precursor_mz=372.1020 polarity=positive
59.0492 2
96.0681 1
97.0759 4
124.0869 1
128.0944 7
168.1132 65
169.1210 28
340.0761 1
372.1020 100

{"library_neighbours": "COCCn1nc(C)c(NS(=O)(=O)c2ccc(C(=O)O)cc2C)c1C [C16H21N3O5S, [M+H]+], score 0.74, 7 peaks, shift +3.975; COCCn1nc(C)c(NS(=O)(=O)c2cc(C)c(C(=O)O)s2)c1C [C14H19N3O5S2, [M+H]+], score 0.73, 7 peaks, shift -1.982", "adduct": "[M+H]+", "candidate_formulas": "C15H18FN3O5S (-1.1 ppm), C10H21N5O6S2 (+3.8 ppm), C14H21F3NO3PS (+4.1 ppm); 65 CHNOPSFCl formulas within 5 ppm", "formula": "C15H18FN3O5S", "fragments": "169.1210 C8H15N3O+; 168.1132 C8H14N3O+; 97.0759 C5H9N2+", "groups": "carboxylic acid; methoxy; sulfonamide; benzene ring; pyrazole; aryl fluoride", "smiles": "COCCn1nc(C)c(NS(=O)(=O)c2ccc(C(=O)O)c(F)c2)c1C", "instrument": "Orbitrap ID-X", "collision_energy": "NCE 20"}
